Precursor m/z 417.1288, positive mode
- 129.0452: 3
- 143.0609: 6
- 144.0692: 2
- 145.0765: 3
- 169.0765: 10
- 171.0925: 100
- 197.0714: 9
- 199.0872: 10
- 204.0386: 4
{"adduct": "[M+H]+", "formula": "C19H15F3N6O2", "rdbe": "14", "smiles": "n1c(-c2cnc(OCC(F)(F)F)cn2)noc1C(C)Cc1cnc2ccccc2n1", "name": "2-(2-{3-[5-(2,2,2-trifluoroethoxy)pyrazin-2-yl]-1,2,4-oxadiazol-5-yl}propyl)quinoxaline", "instrument": "Bruker timsTOF Pro 2", "collision_energy": "40 eV", "ccs": "195.4"}
